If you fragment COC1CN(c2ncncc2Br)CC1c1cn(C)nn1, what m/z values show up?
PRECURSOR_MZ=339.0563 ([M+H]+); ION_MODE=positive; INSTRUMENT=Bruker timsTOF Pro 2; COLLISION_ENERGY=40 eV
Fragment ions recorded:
136.051 / 26% "C6H6N3O+", 159.068 / 50%, 185.081 / 19%, 185.967 / 100% "C5H5BrN3+", 199.099 / 88%, 217.109 / 31%, 225.998 / 49% "C8H9BrN3+", 229.993 / 19% "C7H9BrN3O+"
